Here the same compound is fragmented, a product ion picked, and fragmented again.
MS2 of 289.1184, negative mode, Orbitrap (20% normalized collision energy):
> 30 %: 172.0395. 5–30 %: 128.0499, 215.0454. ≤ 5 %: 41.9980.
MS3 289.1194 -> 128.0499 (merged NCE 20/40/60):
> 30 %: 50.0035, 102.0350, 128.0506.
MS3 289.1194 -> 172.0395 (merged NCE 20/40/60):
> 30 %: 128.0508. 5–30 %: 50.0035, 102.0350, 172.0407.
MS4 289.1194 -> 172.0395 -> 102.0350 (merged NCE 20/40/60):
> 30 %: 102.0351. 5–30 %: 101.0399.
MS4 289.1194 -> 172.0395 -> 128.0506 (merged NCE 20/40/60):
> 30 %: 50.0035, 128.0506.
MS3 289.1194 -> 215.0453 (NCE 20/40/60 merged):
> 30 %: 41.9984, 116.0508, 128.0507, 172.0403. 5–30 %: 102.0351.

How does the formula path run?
C15H17N2O4- -(C6H11NO4)-> C9H6N-
C15H17N2O4- -(C5H11NO2)-> C10H6NO2- -(C3H2O2)-> C7H4N-
C15H17N2O4- -(C5H11NO2)-> C10H6NO2- -(CO2)-> C9H6N-
C15H17N2O4- -(C4H10O)-> C11H7N2O3-
- Ionized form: [M-H]-
- Formula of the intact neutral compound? C15H18N2O4
- Structural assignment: OC(=O)C(Cc1ccccc1C#N)NC(=O)OC(C)(C)C
